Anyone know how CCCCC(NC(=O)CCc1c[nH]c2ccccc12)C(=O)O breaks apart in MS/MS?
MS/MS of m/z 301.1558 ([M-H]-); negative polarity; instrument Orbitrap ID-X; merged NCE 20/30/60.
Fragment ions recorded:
strong [> 30 %] at m/z 130.086 301.154.
medium [5–30 %] at m/z 116.050 128.107 172.097.
weak [≤ 5 %] at m/z 58.029 184.096 257.164.
